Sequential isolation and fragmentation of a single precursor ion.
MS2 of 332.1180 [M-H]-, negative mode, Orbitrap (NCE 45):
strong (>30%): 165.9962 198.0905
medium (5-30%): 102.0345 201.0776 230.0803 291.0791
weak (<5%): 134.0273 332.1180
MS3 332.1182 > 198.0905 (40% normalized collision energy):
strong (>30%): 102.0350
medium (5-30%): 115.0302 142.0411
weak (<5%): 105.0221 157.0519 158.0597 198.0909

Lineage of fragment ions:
C15H18N5O2S- -(C4H8NO2S)-> C11H10N4-
{"formula": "C15H19N5O2S", "smiles": "C=CCNc1n[nH]c(-c2cccc(S(=O)(=O)N3CCCC3)c2)n1"}
